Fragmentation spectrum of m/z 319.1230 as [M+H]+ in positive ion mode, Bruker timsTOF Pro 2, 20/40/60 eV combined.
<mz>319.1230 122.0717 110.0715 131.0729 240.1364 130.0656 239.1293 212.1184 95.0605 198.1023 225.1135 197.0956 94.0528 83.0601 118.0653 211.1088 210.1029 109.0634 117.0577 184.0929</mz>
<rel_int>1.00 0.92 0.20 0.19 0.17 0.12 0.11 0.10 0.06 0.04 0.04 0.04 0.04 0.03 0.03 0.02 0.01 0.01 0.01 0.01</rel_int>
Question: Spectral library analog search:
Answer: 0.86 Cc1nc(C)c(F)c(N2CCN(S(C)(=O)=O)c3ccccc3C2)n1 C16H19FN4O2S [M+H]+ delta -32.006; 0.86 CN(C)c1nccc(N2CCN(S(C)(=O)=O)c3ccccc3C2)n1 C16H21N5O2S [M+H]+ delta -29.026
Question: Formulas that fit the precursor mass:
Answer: C10H21F3N4S2 (-0.8 ppm), C15H18N4O2S (+2.1 ppm), C14H23ClN2O2S (-3.6 ppm), C11H18N4O7 (-5.7 ppm), C12H14N8O3 (-9.9 ppm); 59 CHNOPSFCl formulas within 10 ppm
Question: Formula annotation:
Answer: C15H18N4O2S
Question: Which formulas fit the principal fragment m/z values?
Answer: 240.1364 C14H16N4+, 131.0729 C9H9N+, 130.0656 C9H8N+, 122.0717 C6H8N3+, 110.0715 C5H8N3+
Question: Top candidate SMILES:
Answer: c1cccc2c1N(S(C)(=O)=O)CCN(c1cc(C)ncn1)C2
